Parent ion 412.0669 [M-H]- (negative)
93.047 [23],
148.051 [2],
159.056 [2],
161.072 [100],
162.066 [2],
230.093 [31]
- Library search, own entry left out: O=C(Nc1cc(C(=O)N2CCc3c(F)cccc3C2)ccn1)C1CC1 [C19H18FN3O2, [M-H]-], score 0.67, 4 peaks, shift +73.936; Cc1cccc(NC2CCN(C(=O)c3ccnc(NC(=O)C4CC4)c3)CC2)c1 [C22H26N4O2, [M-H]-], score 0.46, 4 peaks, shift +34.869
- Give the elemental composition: C20H20BrN3O2
- Main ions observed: 230.093 C12H12N3O2-; 161.072 C9H9N2O-; 93.047 C5H5N2-
- What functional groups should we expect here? amide, benzene ring, pyridine, aryl bromide
- Predicted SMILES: c1(Br)ccc(C2CC(NC(=O)c3ccnc(NC(=O)C4CC4)c3)C2)cc1
- Which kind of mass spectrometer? Bruker timsTOF Pro 2
- Collision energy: 40 eV
- CCS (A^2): 203.8
